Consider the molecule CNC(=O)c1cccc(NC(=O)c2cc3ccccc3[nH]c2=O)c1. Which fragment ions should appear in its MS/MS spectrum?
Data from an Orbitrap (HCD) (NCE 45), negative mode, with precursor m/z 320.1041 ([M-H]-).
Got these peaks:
[41.998,53] <CNO->
[92.050,278] <C6H6N->
[116.050,38] <C8H6N->
[118.029,80] <C7H4NO->
[144.045,999] <C9H6NO->
[175.051,212] <C9H7N2O2->
[320.104,41] <C18H14N3O3->
